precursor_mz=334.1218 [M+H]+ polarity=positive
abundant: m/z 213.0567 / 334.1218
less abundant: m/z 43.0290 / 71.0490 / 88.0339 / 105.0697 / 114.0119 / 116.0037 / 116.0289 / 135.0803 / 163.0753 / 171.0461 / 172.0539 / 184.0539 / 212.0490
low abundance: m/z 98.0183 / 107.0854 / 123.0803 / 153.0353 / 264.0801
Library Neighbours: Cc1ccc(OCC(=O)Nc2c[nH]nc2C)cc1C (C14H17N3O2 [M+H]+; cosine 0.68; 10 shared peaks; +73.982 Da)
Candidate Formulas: C16H19N3O3S (-0.6 ppm), C12H22ClF2NO5 (-2.8 ppm), C11H22F3N3OS2 (-3.3 ppm), C18H20ClNO3 (+4.1 ppm); 34 CHNOPSFCl formulas within 5 ppm
Formula: C16H19N3O3S
Precursor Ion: C16H20N3O3S+
Fragments: 184.0539 C7H10N3OS+, 172.0539 C6H10N3OS+, 135.0803 C9H11O+, 105.0697 C8H9+, 71.0490 C4H7O+
Smiles: Cc1cccc(C)c1OCC(=O)Nc1nnc(C2CCCO2)s1
Instrument: Orbitrap ID-X
Collision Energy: stepped or merged NCE 20/30/60
